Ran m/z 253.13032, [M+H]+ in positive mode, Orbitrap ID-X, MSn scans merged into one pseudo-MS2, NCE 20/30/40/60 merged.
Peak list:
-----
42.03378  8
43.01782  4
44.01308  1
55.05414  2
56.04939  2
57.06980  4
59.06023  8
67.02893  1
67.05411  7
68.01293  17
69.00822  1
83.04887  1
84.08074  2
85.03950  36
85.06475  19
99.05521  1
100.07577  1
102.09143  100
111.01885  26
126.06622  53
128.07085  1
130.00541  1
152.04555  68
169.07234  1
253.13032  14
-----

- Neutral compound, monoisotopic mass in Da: 252.1222
- The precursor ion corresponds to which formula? C11H17N4O3+
- Major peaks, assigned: 152.04555 C6H6N3O2+; 126.06622 C5H8N3O+; 102.09143 C5H12NO+
- Note: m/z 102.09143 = C5H12NO+
- What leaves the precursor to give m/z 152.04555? C5H11NO
- Are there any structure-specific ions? 57.06980 = butyl cation
- Provide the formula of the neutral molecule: C11H16N4O3
- What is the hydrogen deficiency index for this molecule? 6
- Contained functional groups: methoxy, urea, pyrimidine
- Which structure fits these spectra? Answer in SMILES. COc1cc(NC(=O)NCC2CCCO2)ncn1
